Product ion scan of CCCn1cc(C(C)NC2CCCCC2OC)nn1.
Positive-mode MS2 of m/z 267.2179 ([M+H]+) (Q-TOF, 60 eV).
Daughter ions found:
94.066 = 78 C6H8N+,
91.054 = 19,
81.071 = 70 C6H9+,
81.058 = 17 C5H7N+,
80.050 = 100 C5H6N+,
79.055 = 41 C6H7+,
77.039 = 55 C6H5+,
68.051 = 16 C4H6N+
Collision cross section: 167.9
